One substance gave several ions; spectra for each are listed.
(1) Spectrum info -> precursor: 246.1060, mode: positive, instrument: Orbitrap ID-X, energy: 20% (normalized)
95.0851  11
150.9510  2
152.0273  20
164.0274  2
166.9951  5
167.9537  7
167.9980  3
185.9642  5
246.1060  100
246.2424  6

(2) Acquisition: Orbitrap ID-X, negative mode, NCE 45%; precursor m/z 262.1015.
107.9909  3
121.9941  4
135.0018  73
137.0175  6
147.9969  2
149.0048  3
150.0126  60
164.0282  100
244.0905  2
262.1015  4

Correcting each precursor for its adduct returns 263.1093 from 246.1060 as [M+H-H2O]+; 263.1088 from 262.1015 as [M-H]-.
1. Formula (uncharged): C13H17N3OS
2. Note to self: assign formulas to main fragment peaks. from the [M-H]- precursor, 164.0282 C7H6N3S-; 150.0126 C6H4N3S-; 137.0175 C6H5N2S-; 135.0018 C6H3N2S-
3. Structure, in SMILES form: n1cnc(NCC2(O)CCCCC2)c2ccsc12
